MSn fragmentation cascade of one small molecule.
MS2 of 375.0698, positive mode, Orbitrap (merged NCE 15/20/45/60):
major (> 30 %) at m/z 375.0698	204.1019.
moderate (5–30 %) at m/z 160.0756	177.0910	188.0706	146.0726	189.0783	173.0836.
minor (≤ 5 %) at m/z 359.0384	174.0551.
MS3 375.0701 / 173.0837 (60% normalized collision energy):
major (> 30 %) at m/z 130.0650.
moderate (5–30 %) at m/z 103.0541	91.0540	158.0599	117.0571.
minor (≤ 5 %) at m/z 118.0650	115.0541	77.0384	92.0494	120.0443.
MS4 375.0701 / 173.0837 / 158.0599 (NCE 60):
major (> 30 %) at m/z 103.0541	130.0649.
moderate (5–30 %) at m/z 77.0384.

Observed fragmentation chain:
C18H20BrN2O2+, minus C7H9BrNO gives C11H11NO+, minus CH3 gives C10H8NO+
Precursor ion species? [M+H]+
Deduce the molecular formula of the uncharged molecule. C18H19BrN2O2
Elucidated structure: COc1cc2c(cc1OC)C(c1ccc(Br)cc1)=NNC(C)C2
Compound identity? 1-(4-Bromophenyl)-7,8-dimethoxy-4-methyl-4,5-dihydro-3H-benzo[d][1,2]diazepine
